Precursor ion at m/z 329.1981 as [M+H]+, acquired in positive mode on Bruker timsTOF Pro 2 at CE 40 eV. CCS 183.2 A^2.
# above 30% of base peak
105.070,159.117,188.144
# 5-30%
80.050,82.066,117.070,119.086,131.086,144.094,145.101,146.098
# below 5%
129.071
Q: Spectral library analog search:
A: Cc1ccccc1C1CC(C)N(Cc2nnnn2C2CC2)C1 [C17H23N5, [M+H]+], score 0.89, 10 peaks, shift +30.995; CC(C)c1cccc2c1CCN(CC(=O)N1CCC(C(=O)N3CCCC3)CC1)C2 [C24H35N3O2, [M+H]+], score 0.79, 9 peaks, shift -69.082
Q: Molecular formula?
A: C18H24N4O2
Q: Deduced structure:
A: c1(CCN2CC(c3ccccc3C)CC2C)cn(CC(=O)O)nn1
